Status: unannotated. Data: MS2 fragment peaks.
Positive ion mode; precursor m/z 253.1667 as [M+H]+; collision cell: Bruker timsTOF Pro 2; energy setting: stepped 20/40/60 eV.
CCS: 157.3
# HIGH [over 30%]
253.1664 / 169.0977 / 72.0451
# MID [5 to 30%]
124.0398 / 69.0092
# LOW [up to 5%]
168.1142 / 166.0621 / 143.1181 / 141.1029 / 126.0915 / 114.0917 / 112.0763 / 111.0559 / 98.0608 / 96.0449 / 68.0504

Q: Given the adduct [M+H]+, what is the neutral mass? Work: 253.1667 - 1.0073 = 252.1594 Da.
Entry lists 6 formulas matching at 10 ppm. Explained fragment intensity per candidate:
C9H21FN4O3 -1.4 ppm, 37%
C12H20N4O2 +3.2 ppm, 99%
C10H25N2O3P -3.4 ppm, 37%
C7H21ClN8 +6.6 ppm, 43%
m/z 72.0451 fits C3H6NO+ from C12H20N4O2 but has no sub-formula in C7H21ClN8.
Formula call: C12H20N4O2 | +3.2 ppm | RDBE 5
Here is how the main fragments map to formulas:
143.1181 C7H15N2O+, loss of C5H6N2O
126.0915 C7H12NO+, loss of C5H9N3O
111.0559 C5H7N2O+, loss of C7H14N2O
98.0608 C5H8NO+, loss of C7H13N3O
96.0449 C5H6NO+, loss of C7H15N3O
72.0451 C3H6NO+, loss of C9H15N3O
69.0092 C2HN2O+, loss of C10H20N2O
Fragment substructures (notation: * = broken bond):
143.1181 *N1CCC(C(=O)N(C)C)C1
126.0915 *CCC(C*)C(=O)N(C)C
111.0559 *c1nc(C(C)C)no1
96.0449 *C(=O)C1CCN(*)C1
Verdict: CC(C)c1noc(N2CCC(C(=O)N(C)C)C2)n1 (formula C12H20N4O2).
Any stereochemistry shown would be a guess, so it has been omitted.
